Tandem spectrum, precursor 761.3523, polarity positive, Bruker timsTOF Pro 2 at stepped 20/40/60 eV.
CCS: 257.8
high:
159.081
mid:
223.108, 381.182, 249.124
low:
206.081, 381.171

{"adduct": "[2M+H]+", "formula": "C22H24N2O4", "precursor_ion": "C44H49N4O8+", "smiles": "CNC(=O)COc1cccc(CC(=O)NC(C)c2oc3ccccc3c2C)c1"}
